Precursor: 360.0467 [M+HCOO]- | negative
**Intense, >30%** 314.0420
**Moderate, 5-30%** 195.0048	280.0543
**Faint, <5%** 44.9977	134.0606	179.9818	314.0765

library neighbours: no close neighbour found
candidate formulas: C15H13N3OS2 (-4.8 ppm), C8H14ClN3O8 (+4.9 ppm), C9H12F3N3O4S (-5.0 ppm); 34 CHNOPSFCl formulas within 5 ppm
formula: C15H13N3OS2
fragments: 314.0420 C15H12N3OS2-, 195.0048 C8H7N2S2-
rdbe: 11
smiles: O=C(CSCc1ccc2nsnc2c1)Nc1ccccc1
instrument: Orbitrap ID-X
collision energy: 15% (normalized)
